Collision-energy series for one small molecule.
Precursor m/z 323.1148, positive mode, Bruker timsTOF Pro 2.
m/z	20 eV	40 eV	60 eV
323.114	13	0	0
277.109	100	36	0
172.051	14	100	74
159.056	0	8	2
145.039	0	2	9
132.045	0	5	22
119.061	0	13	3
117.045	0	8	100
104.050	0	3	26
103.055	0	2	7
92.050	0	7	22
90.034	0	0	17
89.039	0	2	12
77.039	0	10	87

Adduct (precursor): [M+H]+. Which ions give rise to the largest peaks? 277.109 C16H13N4O+, 172.051 C9H6N3O+, 132.045 C8H6NO+, 104.050 C7H6N+, 92.050 C6H6N+, 90.034 C6H4N+, 89.039 C7H5+, 77.039 C6H5+. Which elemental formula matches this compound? C17H14N4O3. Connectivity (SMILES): O=C(O)Cc1cccc(NC(=O)c2ncn(-c3ccccc3)n2)c1.
